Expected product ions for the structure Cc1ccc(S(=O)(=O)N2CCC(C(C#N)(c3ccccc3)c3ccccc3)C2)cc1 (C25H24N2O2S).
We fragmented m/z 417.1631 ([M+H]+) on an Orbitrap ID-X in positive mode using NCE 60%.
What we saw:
232.113 0.03; 192.081 0.06; 167.085 0.27; 165.070 0.17; 155.016 0.10; 129.070 0.06; 119.060 0.64; 109.064 0.40; 91.054 1.00; 69.057 0.40; 68.049 0.37; 65.038 0.10
